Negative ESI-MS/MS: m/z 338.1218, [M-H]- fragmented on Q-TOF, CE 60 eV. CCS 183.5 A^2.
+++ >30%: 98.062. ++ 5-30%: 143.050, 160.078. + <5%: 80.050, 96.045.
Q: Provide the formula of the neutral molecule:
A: C17H19F2NO4
Q: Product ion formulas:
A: 143.050 C10H7O-, 98.062 C5H8NO-, 80.050 C5H6N-
Q: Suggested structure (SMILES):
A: O=C(O)C1(C(=O)NC2CCCc3cc(OC(F)F)ccc32)CCC1
